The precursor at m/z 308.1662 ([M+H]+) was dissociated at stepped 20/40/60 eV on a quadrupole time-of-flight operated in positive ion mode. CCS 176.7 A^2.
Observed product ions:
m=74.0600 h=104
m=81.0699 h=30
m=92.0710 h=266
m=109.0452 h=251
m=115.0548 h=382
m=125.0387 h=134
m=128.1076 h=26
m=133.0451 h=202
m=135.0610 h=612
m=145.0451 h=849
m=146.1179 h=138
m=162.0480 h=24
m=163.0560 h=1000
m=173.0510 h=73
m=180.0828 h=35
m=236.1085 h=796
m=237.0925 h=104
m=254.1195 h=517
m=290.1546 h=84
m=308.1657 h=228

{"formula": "C17H22FNO3", "smiles": "O=C(NCC(O)COCC1CC1)C1CC1c1cccc(F)c1"}
